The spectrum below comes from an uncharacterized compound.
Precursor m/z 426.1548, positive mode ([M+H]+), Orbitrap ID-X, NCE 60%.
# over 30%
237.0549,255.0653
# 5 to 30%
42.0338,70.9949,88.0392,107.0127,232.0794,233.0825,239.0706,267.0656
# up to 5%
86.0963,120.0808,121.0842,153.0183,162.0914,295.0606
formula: C23H23NO7
smiles: CC(C)CC(NC(=O)COc1cc(O)c2c(=O)cc(-c3ccccc3)oc2c1)C(=O)O
